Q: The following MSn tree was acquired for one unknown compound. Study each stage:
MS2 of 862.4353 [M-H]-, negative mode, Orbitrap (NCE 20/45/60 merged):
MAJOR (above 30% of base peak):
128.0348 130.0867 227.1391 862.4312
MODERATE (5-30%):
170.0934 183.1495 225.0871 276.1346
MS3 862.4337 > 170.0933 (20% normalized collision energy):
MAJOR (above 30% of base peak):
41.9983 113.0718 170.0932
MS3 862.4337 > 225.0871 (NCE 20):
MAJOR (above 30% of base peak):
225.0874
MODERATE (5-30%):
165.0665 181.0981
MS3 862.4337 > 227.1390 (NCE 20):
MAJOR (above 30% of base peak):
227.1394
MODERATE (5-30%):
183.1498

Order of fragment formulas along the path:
C44H60N7O11- -(C33H41N5O8)-> C11H19N2O3-
formula: C44H61N7O11
name: H-Tyr-Pro-Phe-Val-Glu-Pro-Ile-OH
smiles: CCC(C)C(NC(=O)C1CCCN1C(=O)C(CCC(=O)O)NC(=O)C(NC(=O)C(Cc1ccccc1)NC(=O)C1CCCN1C(=O)C(N)Cc1ccc(O)cc1)C(C)C)C(=O)O
